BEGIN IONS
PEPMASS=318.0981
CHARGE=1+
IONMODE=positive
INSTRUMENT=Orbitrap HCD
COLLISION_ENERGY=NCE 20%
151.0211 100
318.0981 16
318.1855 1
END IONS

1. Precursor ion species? [M+H]+
2. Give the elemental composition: C17H19NOS2
3. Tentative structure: C1(c2cccs2)CCN(C(=O)c2ccccc2SC)CC1
